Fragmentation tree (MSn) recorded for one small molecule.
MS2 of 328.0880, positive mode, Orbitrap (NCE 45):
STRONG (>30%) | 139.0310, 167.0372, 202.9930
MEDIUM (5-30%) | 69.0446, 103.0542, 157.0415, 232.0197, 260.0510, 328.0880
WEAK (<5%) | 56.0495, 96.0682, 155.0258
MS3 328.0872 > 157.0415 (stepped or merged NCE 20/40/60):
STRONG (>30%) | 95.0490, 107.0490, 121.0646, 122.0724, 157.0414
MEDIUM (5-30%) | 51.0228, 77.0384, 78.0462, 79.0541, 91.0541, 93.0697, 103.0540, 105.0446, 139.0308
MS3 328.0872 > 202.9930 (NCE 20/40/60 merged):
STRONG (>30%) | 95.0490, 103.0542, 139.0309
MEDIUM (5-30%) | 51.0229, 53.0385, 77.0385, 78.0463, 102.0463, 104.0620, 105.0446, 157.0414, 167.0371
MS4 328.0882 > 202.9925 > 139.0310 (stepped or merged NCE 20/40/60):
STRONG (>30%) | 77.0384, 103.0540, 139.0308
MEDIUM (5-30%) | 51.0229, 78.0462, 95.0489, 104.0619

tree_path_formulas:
C14H19ClN3O2S+ -(C6H11N3)-> C8H8ClO2S+ -(O2S)-> C8H8Cl+
adduct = [M+H]+
formula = C14H18ClN3O2S
smiles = Cc1cc(S(=O)(=O)NCCCn2ccnc2)c(C)cc1Cl
